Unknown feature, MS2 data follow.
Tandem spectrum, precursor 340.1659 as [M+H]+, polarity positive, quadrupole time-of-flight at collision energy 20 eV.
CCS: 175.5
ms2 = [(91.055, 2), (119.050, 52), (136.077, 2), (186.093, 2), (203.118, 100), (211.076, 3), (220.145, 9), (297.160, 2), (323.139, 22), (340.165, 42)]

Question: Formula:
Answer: C19H21N3O3
Question: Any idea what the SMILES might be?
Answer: N1(C(=O)c2cccc(COc3ccccc3C(N)=O)c2)CCC(N)C1
Question: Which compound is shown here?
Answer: 2-({3-[(3S)-3-aminopyrrolidine-1-carbonyl]phenyl}methoxy)benzamide
